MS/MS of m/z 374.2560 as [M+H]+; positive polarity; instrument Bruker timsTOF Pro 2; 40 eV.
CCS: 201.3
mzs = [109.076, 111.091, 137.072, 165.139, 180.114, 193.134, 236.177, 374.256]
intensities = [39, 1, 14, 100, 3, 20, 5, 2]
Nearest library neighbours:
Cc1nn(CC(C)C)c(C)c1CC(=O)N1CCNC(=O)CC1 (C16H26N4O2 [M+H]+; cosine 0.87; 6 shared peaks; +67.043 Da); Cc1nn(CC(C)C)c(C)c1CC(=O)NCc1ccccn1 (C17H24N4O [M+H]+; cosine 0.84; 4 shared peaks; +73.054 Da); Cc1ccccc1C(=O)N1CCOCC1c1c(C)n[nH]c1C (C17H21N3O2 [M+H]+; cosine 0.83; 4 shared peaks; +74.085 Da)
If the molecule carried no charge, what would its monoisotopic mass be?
373.2478
Write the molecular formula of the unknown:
C20H31N5O2
Anyone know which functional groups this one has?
amide, pyrazole
Proposed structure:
n1(CC(C)C)nc(C)c(CC(=O)NC(C)c2nc(C3CCCC3)no2)c1C
